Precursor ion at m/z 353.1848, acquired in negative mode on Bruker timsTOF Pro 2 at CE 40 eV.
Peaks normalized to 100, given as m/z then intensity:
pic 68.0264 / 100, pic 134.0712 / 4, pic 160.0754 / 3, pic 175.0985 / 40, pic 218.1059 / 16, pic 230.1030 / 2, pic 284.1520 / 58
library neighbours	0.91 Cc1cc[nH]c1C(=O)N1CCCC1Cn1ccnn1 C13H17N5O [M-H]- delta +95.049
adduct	[M-H]-
neutral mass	354.1917
formula	C17H22N8O
fragments	284.1520 C15H18N5O-, 218.1059 C10H12N5O-, 175.0985 C9H11N4-, 134.0712 C7H8N3-, 68.0264 C2H2N3-
smiles	Cc1nn(C)c(C)c1-c1cc(C(=O)N2CCCC2Cn2cncn2)[nH]n1
